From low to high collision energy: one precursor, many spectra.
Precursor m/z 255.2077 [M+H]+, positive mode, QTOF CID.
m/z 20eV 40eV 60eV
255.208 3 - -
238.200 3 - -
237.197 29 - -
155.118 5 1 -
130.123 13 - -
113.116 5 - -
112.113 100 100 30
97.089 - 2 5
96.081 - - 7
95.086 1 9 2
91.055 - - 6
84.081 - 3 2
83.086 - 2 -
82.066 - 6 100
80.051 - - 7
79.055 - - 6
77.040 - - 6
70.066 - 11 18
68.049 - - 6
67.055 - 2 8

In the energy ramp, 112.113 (C7H14N+) starts as the base peak and 82.066 (C5H8N+) ends as it.
fragments: 237.197 C14H25N2O+, 130.123 C7H16NO+, 112.113 C7H14N+, 82.066 C5H8N+, 70.066 C4H8N+
formula: C14H26N2O2
name: 3-cyclopropyl-1-(2,2-dimethylcyclobutyl)-3-(2-hydroxy-2-methylpropyl)urea
smiles: CC(C)(O)CN(C(=O)NC1CCC1(C)C)C1CC1
